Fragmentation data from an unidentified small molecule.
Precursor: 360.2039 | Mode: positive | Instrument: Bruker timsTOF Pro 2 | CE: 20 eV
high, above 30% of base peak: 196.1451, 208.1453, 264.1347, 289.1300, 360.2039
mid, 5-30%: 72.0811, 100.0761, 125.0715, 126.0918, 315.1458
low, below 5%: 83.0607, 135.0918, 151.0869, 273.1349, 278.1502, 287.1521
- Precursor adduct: [M+H]+
- what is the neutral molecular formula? C18H25N5O3
- Structure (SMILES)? O1CCN(CC)C(c2ccnn2C)C1CNC(=O)c1cc(C2CC2)no1
